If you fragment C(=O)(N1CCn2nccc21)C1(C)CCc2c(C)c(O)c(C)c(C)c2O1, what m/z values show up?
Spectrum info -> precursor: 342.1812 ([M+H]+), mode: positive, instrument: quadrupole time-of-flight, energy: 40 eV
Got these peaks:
[110.0720]=0.60
[149.0969]=0.11
[159.1176]=0.05
[177.1281]=0.11
[178.0982]=0.05
[187.1127]=0.11
[190.0998]=0.27
[205.1229]=1.00
Collision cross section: 184.2
